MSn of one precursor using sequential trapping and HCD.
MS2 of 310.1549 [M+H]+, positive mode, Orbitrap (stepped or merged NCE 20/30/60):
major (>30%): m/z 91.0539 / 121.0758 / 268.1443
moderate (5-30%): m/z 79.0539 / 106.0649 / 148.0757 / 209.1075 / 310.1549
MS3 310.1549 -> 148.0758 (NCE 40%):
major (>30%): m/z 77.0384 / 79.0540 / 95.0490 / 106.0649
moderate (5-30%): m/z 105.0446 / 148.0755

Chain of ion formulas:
C18H20N3O2+ -(C9H10N2O)-> C9H10NO+
formula: C18H19N3O2
smiles: CC(=O)N(C(C)=O)c1ccc(N=Nc2ccccc2C)cc1C
name: Diacetazotol
